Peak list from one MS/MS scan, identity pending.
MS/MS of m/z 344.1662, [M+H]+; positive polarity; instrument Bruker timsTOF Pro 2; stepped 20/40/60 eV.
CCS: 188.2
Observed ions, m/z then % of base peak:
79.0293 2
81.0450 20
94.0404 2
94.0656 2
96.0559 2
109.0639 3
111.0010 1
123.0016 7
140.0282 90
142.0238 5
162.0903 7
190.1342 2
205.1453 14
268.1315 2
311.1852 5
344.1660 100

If [M+H]+ is correct, the neutral compound is 344.1662 - 1.0073 = 343.1589 Da.
At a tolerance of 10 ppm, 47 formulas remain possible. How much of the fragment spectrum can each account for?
C13H22FN7OS -0.4 ppm, 92%
C15H26ClN5S -2.4 ppm, 92%
C16H21N7S +2.9 ppm, 97%
C15H23ClFN5O +4.1 ppm, 92%
C13H25N7S2 -6.9 ppm, 92%
Record: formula C16H21N7S; mass accuracy +2.9 ppm; RDBE 10; chosen by fragment support.
Top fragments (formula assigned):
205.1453 C11H17N4+, loss of C5H5N3S
162.0903 C8H10N4+, loss of C8H12N3S
140.0282 C5H6N3S+, loss of C11H16N4
123.0016 C5H3N2S+, loss of C11H19N5
109.0639 C5H7N3+, loss of C11H15N4S
81.0450 C4H5N2+, loss of C12H17N5S
Proposed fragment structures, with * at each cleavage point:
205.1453 *c1nc2nc(C)c(CCCC)c(C)n2n1
162.0903 *Cc1c(C)nc2nc(*)nn2c1C
140.0282 *SCc1nccc(N)n1
123.0016 *SCc1nccc(*)n1
Correct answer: CCCCc1c(C)nc2nc(SCc3nccc(N)n3)nn2c1C with formula C16H21N7S
